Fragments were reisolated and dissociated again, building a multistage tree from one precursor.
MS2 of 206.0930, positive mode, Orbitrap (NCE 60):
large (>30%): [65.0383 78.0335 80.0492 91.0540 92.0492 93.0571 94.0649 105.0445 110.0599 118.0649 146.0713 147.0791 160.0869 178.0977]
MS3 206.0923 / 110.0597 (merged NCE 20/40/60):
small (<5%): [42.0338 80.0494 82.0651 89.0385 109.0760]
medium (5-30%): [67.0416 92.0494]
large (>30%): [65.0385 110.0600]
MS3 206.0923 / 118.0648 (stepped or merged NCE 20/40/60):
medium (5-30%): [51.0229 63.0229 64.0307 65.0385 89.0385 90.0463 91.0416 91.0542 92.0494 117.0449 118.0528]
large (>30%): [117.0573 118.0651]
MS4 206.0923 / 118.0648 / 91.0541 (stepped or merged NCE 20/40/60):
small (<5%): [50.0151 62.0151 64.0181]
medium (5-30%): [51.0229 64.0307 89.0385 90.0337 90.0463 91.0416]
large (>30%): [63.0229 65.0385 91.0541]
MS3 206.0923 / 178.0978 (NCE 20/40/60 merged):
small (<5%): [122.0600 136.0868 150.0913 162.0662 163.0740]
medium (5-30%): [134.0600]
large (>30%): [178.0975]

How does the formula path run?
C10H12N3O2+, minus CO gives C9H12N3O+
{"adduct": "[M+H]+", "formula": "C10H11N3O2", "smiles": "Cc1cc(C(=O)O)c2c(C)nn(C)c2n1", "name": "1,3,6-trimethyl-1H-pyrazolo[3,4-b]pyridine-4-carboxylic acid"}
